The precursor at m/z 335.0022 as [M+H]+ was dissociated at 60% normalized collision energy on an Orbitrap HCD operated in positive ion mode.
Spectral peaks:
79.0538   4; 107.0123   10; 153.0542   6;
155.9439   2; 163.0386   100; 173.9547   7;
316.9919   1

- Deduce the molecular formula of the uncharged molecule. C14H11BrN2O3
- Which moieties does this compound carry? amide; benzene ring; pyridine; aryl bromide
- SMILES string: O=C(Nc1ccc(Br)cn1)c1ccc2c(c1)OCCO2
